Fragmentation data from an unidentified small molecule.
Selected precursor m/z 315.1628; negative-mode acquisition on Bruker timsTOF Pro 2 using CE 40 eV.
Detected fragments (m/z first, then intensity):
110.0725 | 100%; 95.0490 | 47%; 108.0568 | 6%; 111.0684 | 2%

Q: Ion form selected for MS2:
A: [M-H]-
Q: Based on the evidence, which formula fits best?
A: C17H21FN4O
Q: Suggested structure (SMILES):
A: Cc1cc(NC(=O)N2CCCC2Cc2ccc(F)cc2)n(C)n1
